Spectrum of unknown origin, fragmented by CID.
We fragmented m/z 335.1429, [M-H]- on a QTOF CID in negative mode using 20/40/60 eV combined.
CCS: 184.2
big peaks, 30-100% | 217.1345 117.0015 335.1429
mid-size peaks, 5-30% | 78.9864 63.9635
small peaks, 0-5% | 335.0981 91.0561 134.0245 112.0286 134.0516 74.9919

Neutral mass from [M-H]-: 335.1429 + 1.0073 = 336.1502 Da.
Filtering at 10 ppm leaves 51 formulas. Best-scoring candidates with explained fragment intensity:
C11H25N6O2PS +1.3 ppm, 100%
C17H24N2O3S -1.7 ppm, 100%
C10H21FN8O2S +2.8 ppm, 100%
C15H29O4PS -6.7 ppm, 99%
C16H29ClO3S -7.2 ppm, 98%
Rather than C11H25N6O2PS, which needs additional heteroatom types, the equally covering C17H24N2O3S is selected (-1.7 ppm, RDBE 7).
Candidate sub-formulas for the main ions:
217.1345 C13H17N2O-, loss of C4H6O2S
117.0015 C4H5O2S-, loss of C13H18N2O
78.9864 CH3O2S-, loss of C16H20N2O
63.9635 O2S-, loss of C17H23N2O
Substructures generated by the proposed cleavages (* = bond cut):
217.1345 *NC(=O)N1CCCCC1Cc1ccccc1
117.0015 *C1CCS(=O)(=O)C1
Annotation: O=C(NC1CCS(=O)(=O)C1)N1CCCCC1Cc1ccccc1, C17H24N2O3S
